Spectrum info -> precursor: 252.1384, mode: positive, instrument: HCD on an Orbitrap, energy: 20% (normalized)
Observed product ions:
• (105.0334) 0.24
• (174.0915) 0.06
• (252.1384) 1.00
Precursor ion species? [M+H]+
Q: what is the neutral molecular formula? C17H17NO
What's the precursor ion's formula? C17H18NO+
Identify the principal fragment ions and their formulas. 174.0915 C11H12NO+, 105.0334 C7H5O+
Inferred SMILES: c1cccc(C(=O)C=CNc2cc(C)ccc2C)c1
